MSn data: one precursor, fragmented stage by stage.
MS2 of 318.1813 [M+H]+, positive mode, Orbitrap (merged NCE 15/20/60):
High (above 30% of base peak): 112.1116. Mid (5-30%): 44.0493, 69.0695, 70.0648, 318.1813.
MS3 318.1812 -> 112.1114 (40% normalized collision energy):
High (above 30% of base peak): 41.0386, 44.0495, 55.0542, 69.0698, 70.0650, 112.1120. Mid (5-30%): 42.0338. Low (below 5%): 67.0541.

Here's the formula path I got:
C17H24N3O3+ -(C10H10N2O3)-> C7H14N+
Candidate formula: C17H23N3O3. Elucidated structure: COc1ccc(-c2noc(CN3CCC(C)CC3)n2)cc1OC.
